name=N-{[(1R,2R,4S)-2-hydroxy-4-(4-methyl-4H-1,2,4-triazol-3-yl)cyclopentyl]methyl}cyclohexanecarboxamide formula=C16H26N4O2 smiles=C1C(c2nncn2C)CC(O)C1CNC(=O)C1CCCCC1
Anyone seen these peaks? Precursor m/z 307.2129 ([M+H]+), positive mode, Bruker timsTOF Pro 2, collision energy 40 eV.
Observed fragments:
Mass, Relative
83.086, 19
84.056, 7
97.066, 2
147.080, 5
149.095, 2
150.103, 6
162.103, 100
179.130, 53
180.114, 11
197.140, 55
Collision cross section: 176.0
